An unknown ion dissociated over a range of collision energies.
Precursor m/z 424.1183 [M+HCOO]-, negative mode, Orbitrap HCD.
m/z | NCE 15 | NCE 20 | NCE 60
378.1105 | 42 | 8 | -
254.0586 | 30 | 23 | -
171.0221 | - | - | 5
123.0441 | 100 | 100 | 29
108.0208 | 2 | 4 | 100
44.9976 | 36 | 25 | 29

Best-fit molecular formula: C17H21N3O5S. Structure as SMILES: COc1ccccc1OCCNS(=O)(=O)c1cc2n(c1)CCCNC2=O.
